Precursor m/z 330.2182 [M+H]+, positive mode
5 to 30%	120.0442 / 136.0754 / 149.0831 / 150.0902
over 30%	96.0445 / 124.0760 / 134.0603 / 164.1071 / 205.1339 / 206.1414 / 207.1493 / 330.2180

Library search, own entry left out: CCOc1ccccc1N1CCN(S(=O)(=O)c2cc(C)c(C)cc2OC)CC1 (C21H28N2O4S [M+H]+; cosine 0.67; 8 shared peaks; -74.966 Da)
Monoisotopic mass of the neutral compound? 329.2103
Suggest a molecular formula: C19H27N3O2
Structure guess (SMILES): CCOc1ccccc1N1CCN(Cc2c(CC)noc2C)CC1
Instrument: Bruker timsTOF Pro 2
CE: stepped 20/40/60 eV
Collision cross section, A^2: 184.9
